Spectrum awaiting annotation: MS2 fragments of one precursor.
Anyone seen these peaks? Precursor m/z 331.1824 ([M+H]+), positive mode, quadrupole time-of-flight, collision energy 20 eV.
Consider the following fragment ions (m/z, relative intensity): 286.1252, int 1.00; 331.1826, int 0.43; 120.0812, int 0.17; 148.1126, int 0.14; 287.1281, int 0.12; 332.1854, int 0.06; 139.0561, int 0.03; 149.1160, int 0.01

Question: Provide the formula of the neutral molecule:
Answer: C19H23FN2O2
Question: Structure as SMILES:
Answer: COc1ccc(CC(=O)NC(CN(C)C)c2ccccc2)cc1F
